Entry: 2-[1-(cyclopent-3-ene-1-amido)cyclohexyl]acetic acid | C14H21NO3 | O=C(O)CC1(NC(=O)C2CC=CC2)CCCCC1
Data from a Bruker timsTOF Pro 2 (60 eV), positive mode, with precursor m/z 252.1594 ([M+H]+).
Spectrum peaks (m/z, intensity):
[
x = 65.039; relInt = 138
x = 67.055; relInt = 639
x = 77.038; relInt = 351
x = 79.054; relInt = 735
x = 81.070; relInt = 999
x = 95.088; relInt = 145
x = 98.097; relInt = 405
x = 99.080; relInt = 128
]
CCS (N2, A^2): 155.5
